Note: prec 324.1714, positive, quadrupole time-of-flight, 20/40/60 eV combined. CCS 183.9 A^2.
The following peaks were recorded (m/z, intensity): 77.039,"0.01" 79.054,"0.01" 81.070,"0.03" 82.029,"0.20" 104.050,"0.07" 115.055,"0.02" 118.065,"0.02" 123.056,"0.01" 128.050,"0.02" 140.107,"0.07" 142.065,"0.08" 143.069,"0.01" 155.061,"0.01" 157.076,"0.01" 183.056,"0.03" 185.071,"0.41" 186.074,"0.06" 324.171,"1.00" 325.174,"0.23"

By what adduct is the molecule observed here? [M+H]+
How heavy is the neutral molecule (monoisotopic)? 323.1634
Formulas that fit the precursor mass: C10H23FN7O2P (+2.0 ppm), C19H21N3O2 (+2.3 ppm), C11H22F5N3O2 (+2.8 ppm), C9H19F2N9O2 (+3.5 ppm), C17H20F3N3 (+9.9 ppm); 28 CHNOPSFCl formulas within 10 ppm
Formula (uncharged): C19H21N3O2
Connectivity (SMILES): O=C(c1cnc(-c2ccccc2)nc1)N1CCOC2(CCCC2)C1
